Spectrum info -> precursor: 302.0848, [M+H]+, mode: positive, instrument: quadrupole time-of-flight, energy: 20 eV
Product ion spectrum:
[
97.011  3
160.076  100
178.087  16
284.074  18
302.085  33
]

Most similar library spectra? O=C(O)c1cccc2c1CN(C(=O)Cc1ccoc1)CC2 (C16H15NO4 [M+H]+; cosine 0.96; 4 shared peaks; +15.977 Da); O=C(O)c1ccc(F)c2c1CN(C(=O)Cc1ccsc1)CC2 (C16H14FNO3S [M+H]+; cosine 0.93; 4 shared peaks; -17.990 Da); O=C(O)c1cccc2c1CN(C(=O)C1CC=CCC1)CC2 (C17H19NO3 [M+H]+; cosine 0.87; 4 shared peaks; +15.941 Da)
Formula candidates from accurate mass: C8H17ClFN5O2S (-0.1 ppm), C16H15NO3S (+0.9 ppm), C13H16FNO4S (-2.9 ppm); 46 CHNOPSFCl formulas within 10 ppm
Give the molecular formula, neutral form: C16H15NO3S
Fragment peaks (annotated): 284.074 C16H14NO2S+, 178.087 C10H12NO2+, 160.076 C10H10NO+
Translate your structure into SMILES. O=C(O)c1cccc2c1CN(C(=O)Cc1ccsc1)CC2
